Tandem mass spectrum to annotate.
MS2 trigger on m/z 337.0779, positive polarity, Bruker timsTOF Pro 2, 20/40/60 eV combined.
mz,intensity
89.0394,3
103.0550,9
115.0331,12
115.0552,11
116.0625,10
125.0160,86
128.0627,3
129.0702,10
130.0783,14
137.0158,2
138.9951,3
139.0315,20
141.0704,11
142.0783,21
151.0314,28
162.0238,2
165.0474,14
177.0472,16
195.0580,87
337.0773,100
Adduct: [M+H]+
Formula: C16H17ClN2O2S
Smiles: Cc1cnc(NC(=O)C2(c3ccccc3Cl)CCOCC2)s1
